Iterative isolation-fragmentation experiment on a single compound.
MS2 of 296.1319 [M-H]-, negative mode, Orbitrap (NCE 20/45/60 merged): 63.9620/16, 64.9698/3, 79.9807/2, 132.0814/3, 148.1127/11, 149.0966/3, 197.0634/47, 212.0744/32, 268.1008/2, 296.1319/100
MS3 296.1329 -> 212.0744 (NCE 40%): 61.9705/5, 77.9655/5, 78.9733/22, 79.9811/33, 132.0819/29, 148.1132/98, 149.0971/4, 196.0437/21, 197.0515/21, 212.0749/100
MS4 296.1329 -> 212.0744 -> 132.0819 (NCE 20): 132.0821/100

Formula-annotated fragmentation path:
C15H22NO3S- -(C5H8O)-> C10H14NO2S-
Question: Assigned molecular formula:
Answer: C15H23NO3S
Question: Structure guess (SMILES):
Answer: CC(C)(C)c1ccc(S(=O)(=O)NCC2(O)CCC2)cc1
